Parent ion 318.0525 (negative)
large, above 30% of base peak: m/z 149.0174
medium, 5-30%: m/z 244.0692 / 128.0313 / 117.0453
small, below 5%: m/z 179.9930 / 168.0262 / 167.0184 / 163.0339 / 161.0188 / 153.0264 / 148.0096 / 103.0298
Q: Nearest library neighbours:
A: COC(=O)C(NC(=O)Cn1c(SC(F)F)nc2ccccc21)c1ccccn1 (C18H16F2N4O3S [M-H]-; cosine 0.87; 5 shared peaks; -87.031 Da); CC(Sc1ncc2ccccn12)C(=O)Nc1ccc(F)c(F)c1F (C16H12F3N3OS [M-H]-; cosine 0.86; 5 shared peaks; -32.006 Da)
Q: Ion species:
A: [M-H]-
Q: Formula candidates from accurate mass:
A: C14H10FN3O5 (-2.1 ppm), C15H11F2N3OS (+2.2 ppm), C11H20Cl2FNO2S (+6.9 ppm), C8H8F3N9S (+7.0 ppm), C7H10ClF4N7O (+8.2 ppm); 72 CHNOPSFCl formulas within 10 ppm
Q: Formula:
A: C15H11F2N3OS
Q: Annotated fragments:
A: 168.0262 C8H4F2NO-; 149.0174 C7H5N2S-; 148.0096 C7H4N2S-; 128.0313 C6H4F2N-; 117.0453 C7H5N2-
Q: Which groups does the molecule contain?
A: amide, thioether, benzene ring, pyridine, imidazole, aryl fluoride
Q: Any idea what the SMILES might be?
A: O=C(CSc1ncc2ccccn12)Nc1ccc(F)c(F)c1
Q: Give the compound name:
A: N-(3,4-difluorophenyl)-2-{imidazo[1,5-a]pyridin-3-ylsulfanyl}acetamide
Q: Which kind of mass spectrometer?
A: Bruker timsTOF Pro 2
Q: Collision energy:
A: 40 eV
Q: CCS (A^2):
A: 176.4
